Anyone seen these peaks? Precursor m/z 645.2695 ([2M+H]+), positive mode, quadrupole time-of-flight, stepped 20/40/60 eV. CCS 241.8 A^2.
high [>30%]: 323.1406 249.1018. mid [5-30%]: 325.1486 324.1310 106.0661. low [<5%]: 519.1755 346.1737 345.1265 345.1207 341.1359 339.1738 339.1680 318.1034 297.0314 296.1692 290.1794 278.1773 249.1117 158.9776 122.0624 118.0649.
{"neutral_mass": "322.1317", "formula": "C19H18N2O3", "smiles": "CC(Cc1ccc(NC(=O)c2cc3ccccc3[nH]2)cc1)C(=O)O"}
